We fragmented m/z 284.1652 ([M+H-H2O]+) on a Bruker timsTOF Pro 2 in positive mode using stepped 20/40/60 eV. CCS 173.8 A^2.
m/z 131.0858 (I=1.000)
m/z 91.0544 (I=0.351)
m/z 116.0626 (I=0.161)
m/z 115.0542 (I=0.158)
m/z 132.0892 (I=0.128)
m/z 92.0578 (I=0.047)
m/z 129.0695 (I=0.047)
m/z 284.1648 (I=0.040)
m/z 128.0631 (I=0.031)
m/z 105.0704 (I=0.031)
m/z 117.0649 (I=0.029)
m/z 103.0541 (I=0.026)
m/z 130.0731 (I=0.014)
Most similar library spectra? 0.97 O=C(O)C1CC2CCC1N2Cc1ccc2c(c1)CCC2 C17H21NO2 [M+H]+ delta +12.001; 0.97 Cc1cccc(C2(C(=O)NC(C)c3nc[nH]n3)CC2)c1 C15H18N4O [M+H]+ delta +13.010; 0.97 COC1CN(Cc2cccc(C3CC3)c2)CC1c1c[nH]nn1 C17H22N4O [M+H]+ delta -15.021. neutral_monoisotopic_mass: 301.1678. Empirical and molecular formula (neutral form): C18H23NO3. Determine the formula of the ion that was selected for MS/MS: C18H22NO2+. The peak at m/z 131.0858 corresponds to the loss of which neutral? C8H11NO2. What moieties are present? carboxylic acid; amide; benzene ring. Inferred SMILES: O=C(O)C1CCCC(C(=O)NCc2ccc(C3CC3)cc2)C1.
